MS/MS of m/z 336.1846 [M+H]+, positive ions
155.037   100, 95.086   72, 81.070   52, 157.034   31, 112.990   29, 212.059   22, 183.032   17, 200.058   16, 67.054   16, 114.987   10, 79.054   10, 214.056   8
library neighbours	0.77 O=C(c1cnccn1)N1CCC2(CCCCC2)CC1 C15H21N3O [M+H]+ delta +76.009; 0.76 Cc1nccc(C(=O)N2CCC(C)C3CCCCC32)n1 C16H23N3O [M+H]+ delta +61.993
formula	C18H26ClN3O
groups	amide; pyrimidine; aryl chloride
name	1-[5-chloro-2-(propan-2-yl)pyrimidine-4-carbonyl]-decahydro-1H-1-benzazepine
smiles	CC(C)c1ncc(Cl)c(C(=O)N2CCCCC3CCCCC32)n1
instrument	Bruker timsTOF Pro 2
collision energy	40 eV
ccs	178.4
